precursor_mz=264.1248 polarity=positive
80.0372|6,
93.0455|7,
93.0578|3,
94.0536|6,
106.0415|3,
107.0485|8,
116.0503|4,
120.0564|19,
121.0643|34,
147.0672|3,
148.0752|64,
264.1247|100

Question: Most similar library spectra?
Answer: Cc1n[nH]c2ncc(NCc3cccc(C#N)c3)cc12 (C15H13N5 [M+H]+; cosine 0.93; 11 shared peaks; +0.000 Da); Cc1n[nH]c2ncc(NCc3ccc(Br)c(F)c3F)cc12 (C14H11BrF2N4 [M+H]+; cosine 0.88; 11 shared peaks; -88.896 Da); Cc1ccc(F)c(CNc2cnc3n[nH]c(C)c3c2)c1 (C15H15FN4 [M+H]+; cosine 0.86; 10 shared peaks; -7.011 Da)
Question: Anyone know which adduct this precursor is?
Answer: [M+H]+
Question: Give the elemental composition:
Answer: C15H13N5
Question: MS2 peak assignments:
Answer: 148.0752 C7H8N4+, 147.0672 C7H7N4+, 120.0564 C6H6N3+, 116.0503 C8H6N+
Question: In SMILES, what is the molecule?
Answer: Cc1n[nH]c2ncc(NCc3ccc(C#N)cc3)cc12
Question: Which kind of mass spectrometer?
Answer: Bruker timsTOF Pro 2
Question: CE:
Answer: 20/40/60 eV combined
Question: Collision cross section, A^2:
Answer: 170.1
